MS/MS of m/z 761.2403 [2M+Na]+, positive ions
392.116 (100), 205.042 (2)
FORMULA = C18H19N5O2S
INSTRUMENT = Bruker timsTOF Pro 2
COLLISION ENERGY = 20/40/60 eV combined
CCS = 266.4
